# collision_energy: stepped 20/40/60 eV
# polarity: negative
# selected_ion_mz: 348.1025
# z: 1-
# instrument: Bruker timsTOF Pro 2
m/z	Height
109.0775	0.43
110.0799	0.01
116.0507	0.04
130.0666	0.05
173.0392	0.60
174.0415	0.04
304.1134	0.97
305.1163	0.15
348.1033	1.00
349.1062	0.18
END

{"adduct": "[M-H]-", "formula": "C16H19N3O4S", "fragments": "304.1134 C15H18N3O2S-, 173.0392 C6H9N2O2S-, 109.0775 C6H9N2-", "smiles": "CCc1nn(C)cc1S(=O)(=O)N1CC(CC(=O)O)c2ccccc21"}
